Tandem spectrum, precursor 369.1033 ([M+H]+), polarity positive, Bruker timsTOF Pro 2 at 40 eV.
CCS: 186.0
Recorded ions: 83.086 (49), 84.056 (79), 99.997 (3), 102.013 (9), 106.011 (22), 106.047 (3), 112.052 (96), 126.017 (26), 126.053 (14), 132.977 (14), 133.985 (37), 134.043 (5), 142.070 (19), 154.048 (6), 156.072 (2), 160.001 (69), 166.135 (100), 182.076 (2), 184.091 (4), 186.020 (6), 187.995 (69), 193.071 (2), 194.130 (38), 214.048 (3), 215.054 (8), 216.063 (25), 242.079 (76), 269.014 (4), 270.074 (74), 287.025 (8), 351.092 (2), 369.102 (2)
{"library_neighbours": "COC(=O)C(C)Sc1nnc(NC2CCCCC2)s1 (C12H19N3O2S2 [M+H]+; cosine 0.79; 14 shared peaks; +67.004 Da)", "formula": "C13H19F3N4OS2", "precursor_ion": "C13H20F3N4OS2+", "smiles": "C1CCCCC1Nc1nnc(SC(C)C(=O)NCC(F)(F)F)s1"}
